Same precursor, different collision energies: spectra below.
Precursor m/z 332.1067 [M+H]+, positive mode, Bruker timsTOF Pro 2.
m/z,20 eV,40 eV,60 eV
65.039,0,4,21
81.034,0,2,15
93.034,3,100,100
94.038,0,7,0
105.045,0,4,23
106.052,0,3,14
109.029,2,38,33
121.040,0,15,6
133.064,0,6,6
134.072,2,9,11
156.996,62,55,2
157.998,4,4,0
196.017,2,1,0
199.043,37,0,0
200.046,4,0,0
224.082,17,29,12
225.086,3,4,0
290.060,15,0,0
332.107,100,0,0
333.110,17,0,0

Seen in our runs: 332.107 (C16H18N3O3S+) tops the low-energy scan, 93.034 (C6H5O+) tops the high-energy scan.
fragments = 290.060 C13H12N3O3S+, 199.043 C9H11O3S+, 156.996 C6H5O3S+, 134.072 C7H8N3+, 106.052 C6H6N2+, 105.045 C6H5N2+, 93.034 C6H5O+, 65.039 C5H5+
formula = C16H17N3O3S
smiles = Cc1cc(C#N)cc(NS(=O)(=O)c2ccc(OC(C)C)cc2)n1
